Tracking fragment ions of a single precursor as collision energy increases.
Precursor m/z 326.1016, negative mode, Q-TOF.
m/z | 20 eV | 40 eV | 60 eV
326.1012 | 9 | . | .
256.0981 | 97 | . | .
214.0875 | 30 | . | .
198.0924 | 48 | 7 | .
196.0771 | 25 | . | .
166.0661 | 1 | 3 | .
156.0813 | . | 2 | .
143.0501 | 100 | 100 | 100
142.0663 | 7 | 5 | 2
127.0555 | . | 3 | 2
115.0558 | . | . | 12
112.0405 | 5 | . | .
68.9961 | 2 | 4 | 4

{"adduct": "[M-H]-", "formula": "C16H16F3NO3", "smiles": "O=C(COc1ccc2ccccc2c1)NCC(C)(O)C(F)(F)F", "name": "2-(naphthalen-2-yloxy)-N-(3,3,3-trifluoro-2-hydroxy-2-methylpropyl)acetamide"}
